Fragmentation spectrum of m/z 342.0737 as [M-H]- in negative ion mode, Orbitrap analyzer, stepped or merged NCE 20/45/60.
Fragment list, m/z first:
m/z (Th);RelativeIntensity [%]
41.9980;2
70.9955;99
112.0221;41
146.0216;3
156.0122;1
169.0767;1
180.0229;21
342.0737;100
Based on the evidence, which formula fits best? C17H17N3OS2. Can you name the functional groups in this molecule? amide, benzene ring, thiazole. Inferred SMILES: n1c(NC(=O)c2sc(C)nc2C)sc(C)c1-c1ccc(C)cc1.
